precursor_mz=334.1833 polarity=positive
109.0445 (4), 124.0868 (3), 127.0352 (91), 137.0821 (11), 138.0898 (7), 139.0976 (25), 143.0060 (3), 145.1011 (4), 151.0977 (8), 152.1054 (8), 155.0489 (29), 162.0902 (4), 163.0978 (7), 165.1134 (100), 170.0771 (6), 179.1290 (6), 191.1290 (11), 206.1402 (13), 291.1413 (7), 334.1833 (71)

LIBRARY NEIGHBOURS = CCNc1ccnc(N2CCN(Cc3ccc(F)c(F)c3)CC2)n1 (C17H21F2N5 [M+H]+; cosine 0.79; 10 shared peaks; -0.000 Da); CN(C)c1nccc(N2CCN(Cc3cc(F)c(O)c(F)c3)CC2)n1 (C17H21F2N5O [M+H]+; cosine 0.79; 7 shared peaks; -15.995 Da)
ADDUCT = [M+H]+
NEUTRAL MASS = 333.1765
FORMULA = C17H21F2N5
SMILES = CCNc1nccc(N2CCN(Cc3ccc(F)cc3F)CC2)n1
INSTRUMENT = Orbitrap ID-X
COLLISION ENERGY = 45% (normalized)
